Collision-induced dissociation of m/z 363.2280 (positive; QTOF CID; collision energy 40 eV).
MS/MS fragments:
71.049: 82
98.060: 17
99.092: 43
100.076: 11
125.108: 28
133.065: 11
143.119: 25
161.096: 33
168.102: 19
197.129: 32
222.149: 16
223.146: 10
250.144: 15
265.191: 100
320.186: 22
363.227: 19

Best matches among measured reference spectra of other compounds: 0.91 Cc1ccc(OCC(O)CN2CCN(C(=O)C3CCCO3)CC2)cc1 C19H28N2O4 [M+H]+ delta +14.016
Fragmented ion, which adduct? [M+H]+
Composition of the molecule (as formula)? C20H30N2O4
Fragment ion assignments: 265.191 C15H25N2O2+, 99.092 C5H11N2+, 71.049 C4H7O+
Elucidated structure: CCc1ccc(OCC(O)CN2CCN(C(=O)C3CCCO3)CC2)cc1
